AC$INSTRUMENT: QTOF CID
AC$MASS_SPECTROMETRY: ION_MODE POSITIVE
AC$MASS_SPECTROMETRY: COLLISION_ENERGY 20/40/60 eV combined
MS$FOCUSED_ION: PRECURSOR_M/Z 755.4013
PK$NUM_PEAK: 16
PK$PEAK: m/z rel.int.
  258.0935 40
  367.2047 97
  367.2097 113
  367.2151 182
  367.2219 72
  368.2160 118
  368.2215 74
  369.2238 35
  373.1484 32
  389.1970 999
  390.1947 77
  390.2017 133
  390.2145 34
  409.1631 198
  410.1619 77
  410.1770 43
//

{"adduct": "[2M+Na]+", "formula": "C21H26N4O2", "smiles": "O=C(CCc1ccccc1)N1CCC(C(=O)N2CCc3[nH]ncc3C2)CC1"}
